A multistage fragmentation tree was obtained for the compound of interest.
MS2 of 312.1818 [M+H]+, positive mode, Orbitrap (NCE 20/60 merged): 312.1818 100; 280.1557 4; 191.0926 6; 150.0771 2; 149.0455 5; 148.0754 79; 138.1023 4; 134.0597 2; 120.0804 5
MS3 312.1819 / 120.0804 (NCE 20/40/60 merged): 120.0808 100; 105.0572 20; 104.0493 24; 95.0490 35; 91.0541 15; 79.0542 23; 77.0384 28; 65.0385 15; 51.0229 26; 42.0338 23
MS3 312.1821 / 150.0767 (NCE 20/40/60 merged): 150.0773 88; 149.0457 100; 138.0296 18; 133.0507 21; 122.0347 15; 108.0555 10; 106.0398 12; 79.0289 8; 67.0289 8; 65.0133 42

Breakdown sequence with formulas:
C17H22N5O+, minus C9H12N4O gives C8H10N+
Write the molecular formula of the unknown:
C17H21N5O
Which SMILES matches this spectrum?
c1nc(N2CCCC2)ncc1NC(=O)c1ccc(N(C)C)cc1
Title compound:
4-(DIMETHYLAMINO)-N-[2-(PYRROLIDIN-1-YL)PYRIMIDIN-5-YL]BENZAMIDE
